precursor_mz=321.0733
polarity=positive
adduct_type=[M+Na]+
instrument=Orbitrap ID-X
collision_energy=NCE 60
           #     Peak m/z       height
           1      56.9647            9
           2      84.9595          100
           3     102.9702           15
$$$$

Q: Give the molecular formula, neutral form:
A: C17H14O5
